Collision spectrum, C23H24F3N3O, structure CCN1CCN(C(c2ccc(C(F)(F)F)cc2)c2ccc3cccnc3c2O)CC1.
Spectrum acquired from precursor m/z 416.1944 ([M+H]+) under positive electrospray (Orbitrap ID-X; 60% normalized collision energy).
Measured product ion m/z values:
Strong, 30-100%: [115.1228 [C6H15N2+] / 302.0799 [C17H11F3NO+] / 284.0693 [C17H9F3N+]]
Medium, 5-30%: [233.0841 [C16H11NO+] / 72.0806 [C4H10N+] / 285.0772 [C17H10F3N+]]
Weak, 0-5%: [301.0721 [C17H10F3NO+] / 282.0738 [C17H10F2NO+] / 87.0915 [C4H11N2+] / 234.0720 / 274.0850 [C16H11F3N+] / 113.1072 [C6H13N2+] / 254.0784 / 205.0891 [C15H11N+]]
